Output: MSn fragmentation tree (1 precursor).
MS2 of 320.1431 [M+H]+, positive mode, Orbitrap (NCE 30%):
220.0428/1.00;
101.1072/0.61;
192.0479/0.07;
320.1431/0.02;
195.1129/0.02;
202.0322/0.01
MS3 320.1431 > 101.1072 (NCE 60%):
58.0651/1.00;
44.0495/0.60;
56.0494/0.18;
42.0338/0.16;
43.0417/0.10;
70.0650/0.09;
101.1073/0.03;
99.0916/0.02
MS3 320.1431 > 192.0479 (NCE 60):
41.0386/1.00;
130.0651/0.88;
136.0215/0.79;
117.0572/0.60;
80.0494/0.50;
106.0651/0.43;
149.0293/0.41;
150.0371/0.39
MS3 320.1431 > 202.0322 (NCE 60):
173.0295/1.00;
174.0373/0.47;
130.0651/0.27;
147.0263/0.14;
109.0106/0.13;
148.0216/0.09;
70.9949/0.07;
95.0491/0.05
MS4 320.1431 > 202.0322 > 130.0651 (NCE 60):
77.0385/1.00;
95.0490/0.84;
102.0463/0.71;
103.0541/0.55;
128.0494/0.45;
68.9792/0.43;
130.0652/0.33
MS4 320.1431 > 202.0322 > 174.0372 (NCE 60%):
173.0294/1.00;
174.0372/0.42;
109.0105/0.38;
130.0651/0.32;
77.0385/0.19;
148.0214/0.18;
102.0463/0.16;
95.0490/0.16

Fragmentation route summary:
C16H22N3O2S+ -(C11H9NO2S)-> C5H13N2+
C16H22N3O2S+ -(C6H12N2O)-> C10H10NOS+
C16H22N3O2S+ -(C5H14N2O)-> C11H8NOS+ -(C2OS)-> C9H8N+
C16H22N3O2S+ -(C5H14N2O)-> C11H8NOS+ -(CO)-> C10H8NS+
- MolecularFormula: C16H21N3O2S
- Structural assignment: CN1CCN(C(=O)CC2CSc3ccccc3NC2=O)CC1
- Common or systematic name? 3-[2-(4-methyl-1-piperazinyl)-2-oxoethyl]-2,3-dihydro-1,5-benzothiazepin-4(5H)-one
